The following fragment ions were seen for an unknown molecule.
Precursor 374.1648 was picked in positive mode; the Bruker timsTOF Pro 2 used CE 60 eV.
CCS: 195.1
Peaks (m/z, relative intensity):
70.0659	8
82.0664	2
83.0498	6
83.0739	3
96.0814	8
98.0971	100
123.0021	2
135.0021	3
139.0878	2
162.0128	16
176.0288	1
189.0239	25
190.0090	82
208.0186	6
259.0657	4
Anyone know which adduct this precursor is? [M+H]+. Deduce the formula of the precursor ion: C18H24N5O2S+. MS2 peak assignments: 189.0239 C8H5N4S+; 162.0128 C7H4N3S+; 98.0971 C6H12N+. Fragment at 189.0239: C8H5N4S+. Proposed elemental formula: C18H23N5O2S. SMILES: O=C(NC1CCN(CC2CCOC2)CC1)c1csc(-c2cnccn2)n1.
